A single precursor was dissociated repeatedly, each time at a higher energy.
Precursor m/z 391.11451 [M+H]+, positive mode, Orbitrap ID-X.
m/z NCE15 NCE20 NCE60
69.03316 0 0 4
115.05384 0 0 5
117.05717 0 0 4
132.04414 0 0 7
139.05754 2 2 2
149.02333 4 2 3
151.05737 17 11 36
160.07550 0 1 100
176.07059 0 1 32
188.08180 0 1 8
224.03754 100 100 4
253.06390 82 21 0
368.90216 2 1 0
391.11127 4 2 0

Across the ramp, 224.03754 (C10H10NO3S+) is the base peak at the low end and 160.07550 (C10H10NO+) at the high end.
Formula	C19H22N2O3S2
Smiles	O=C1CCCN1c1ccc(S(=O)(=O)NCc2csc3c2CCCC3)cc1
